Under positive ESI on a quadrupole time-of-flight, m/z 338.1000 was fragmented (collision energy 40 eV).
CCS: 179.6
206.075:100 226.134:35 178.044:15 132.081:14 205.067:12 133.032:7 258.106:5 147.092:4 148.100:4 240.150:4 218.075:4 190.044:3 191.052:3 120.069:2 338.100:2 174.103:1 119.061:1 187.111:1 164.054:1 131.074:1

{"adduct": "[M+H]+", "neutral_mass": "337.0919", "formula": "C15H19N3O2S2", "name": "3-({[5-(4-ethylphenyl)-4H-1,2,4-triazol-3-yl]sulfanyl}methyl)-3-methyl-1lambda6-thietane-1,1-dione", "smiles": "CCc1ccc(-c2nnc(SCC3(C)CS(=O)(=O)C3)[nH]2)cc1"}
